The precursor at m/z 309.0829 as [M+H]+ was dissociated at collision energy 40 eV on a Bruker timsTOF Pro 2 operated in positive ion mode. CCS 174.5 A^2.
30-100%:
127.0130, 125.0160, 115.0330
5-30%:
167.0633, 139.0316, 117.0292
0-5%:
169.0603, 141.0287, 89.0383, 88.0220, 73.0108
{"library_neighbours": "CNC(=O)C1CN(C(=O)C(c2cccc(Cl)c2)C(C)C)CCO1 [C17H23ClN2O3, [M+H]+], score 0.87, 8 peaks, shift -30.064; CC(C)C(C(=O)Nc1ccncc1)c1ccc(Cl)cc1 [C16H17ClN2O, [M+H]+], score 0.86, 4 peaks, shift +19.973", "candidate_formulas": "C15H17ClN2OS (+2.0 ppm), C16H12N4OS (+7.9 ppm), C11H13N6O3P (-9.9 ppm); 70 CHNOPSFCl formulas within 10 ppm", "formula": "C15H17ClN2OS", "fragments": "167.0633 C8H11N2S+; 125.0160 C7H6Cl+; 115.0330 C4H7N2S+", "diagnostic_ions": "125.0160 = chlorobenzyl", "groups": "amide, benzene ring, thiazole, aryl chloride", "smiles": "Cc1csc(NC(=O)C(c2ccc(Cl)cc2)C(C)C)n1", "name": "2-(4-chlorophenyl)-3-methyl-N-(4-methyl-1,3-thiazol-2-yl)butanamide"}
